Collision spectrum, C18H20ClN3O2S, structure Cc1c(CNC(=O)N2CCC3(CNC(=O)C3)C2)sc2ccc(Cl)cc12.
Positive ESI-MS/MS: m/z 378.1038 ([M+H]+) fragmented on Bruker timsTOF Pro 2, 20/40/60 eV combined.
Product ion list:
large (>30%): 196.108 [C9H14N3O2+] 167.082 [C8H11N2O2+] 113.071 [C5H9N2O+]
medium (5-30%): 195.003 [C10H8ClS+] 160.035 [C10H8S+] 124.076 [C7H10NO+]
